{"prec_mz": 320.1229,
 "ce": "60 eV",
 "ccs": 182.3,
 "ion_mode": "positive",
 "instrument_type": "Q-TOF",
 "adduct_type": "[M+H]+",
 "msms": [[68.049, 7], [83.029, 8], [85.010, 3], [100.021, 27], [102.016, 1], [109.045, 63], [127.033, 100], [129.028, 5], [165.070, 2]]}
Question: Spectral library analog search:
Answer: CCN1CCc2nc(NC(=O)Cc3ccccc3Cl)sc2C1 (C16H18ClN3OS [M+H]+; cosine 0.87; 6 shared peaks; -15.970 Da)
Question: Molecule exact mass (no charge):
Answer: 319.1155
Question: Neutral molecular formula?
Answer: C16H18FN3OS
Question: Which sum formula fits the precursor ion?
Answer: C16H19FN3OS+
Question: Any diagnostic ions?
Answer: 109.045 = fluorobenzyl
Question: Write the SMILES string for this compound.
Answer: CCN1CCc2nc(NC(=O)Cc3cccc(F)c3)sc2C1
Question: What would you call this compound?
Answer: N-{5-ethyl-4H,5H,6H,7H-[1,3]thiazolo[5,4-c]pyridin-2-yl}-2-(3-fluorophenyl)acetamide
